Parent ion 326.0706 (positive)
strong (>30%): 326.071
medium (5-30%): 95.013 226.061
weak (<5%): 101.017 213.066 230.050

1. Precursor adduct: [M+H]+
2. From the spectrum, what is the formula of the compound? C15H11N5O2S
3. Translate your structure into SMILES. Cc1nnc2sc(-c3ccc(NC(=O)c4ccco4)cc3)nn12
4. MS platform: Orbitrap ID-X
5. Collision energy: 20% (normalized)
